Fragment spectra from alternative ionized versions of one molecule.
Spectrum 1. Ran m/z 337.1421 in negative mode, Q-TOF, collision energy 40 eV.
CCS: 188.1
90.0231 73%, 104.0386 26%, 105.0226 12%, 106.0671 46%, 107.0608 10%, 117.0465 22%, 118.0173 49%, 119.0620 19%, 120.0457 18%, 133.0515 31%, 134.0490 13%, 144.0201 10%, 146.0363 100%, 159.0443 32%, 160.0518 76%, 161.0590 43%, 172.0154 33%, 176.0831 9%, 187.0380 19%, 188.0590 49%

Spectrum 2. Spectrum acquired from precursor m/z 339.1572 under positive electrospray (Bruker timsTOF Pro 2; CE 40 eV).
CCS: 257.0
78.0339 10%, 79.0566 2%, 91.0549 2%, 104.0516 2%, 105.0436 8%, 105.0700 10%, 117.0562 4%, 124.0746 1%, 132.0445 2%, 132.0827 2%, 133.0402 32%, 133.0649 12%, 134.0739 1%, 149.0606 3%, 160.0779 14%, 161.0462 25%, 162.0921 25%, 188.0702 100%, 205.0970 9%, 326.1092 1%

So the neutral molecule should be 338.1494 from 337.1421 as [M-H]-; 338.1499 from 339.1572 as [M+H]+.
Provide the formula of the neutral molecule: C17H18N6O2. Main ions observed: from the [M-H]- precursor, 188.0590 C8H6N5O-; 146.0363 C7H4N3O-; 133.0515 C6H5N4-; 120.0457 C7H6NO-; 106.0671 C7H8N-. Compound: 2-(N-methyl-1-{3-methyl-3H-[1,2,3]triazolo[4,5-b]pyridin-6-yl}formamido)-N-(4-methylphenyl)acetamide. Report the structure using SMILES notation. Cc1ccc(NC(=O)CN(C)C(=O)c2cnc3c(c2)nnn3C)cc1.
